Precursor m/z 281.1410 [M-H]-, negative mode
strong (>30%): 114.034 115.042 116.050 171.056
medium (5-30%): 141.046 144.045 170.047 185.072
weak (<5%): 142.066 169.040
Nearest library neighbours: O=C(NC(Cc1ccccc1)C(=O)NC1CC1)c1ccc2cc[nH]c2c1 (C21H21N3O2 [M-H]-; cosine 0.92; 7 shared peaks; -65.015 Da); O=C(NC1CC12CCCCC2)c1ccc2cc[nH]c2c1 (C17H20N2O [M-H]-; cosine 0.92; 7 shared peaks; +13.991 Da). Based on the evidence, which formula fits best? C16H18N4O. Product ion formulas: 185.072 C11H9N2O-, 171.056 C10H7N2O-, 144.045 C9H6NO-, 141.046 C9H5N2-, 116.050 C8H6N-, 115.042 C8H5N-, 114.034 C8H4N-. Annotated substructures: amide, benzene ring, indole, pyrazole. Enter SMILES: Cn1cc(CCCNC(=O)c2ccc3cc[nH]c3c2)cn1. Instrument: Bruker timsTOF Pro 2. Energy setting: 60 eV. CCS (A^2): 165.5.
